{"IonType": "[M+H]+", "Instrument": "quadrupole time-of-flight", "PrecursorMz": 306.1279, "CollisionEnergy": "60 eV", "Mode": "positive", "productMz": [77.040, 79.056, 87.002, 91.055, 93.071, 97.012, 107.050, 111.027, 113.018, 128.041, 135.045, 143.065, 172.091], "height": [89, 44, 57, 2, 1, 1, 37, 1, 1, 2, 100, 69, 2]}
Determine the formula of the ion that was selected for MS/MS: C15H20N3O2S+
Peak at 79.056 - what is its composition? C6H7+
Molecular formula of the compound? C15H19N3O2S
In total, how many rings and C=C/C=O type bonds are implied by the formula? 8
What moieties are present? amide; phenol; benzene ring
Annotation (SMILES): Cc1cccc(C(=O)NCc2nnc(C(C)(C)C)s2)c1O
Title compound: N-[(5-tert-butyl-1,3,4-thiadiazol-2-yl)methyl]-2-hydroxy-3-methylbenzamide
